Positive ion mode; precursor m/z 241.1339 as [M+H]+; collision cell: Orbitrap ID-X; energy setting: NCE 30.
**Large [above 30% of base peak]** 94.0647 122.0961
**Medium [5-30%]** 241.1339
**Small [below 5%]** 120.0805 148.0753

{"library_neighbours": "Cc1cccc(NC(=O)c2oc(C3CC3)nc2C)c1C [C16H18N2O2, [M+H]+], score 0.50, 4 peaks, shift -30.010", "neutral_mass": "240.1263", "formula": "C15H16N2O", "fragments": "122.0961 C8H12N+, 94.0647 C6H8N+", "rdbe": "9", "class": "Benzenoids > Benzene and substituted derivatives > N-phenylureas", "groups": "urea; benzene ring", "name": "INH14", "smiles": "CCc1ccc(NC(=O)Nc2ccccc2)cc1"}
